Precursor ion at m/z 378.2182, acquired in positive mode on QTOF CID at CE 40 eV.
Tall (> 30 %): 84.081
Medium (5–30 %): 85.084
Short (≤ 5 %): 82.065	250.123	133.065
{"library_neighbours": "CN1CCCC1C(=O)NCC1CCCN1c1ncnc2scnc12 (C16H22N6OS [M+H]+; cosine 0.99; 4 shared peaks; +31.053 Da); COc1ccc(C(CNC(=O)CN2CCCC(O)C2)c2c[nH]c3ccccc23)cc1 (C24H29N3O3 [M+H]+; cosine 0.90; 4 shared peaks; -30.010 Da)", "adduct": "[M+H]+", "formula": "C23H27N3O2", "smiles": "COc1ccc(C(CNC(=O)C2CCCN2C)c2c[nH]c3ccccc23)cc1", "name": "(2S)-N-[2-(1H-indol-3-yl)-2-(4-methoxyphenyl)ethyl]-1-methylpyrrolidine-2-carboxamide"}
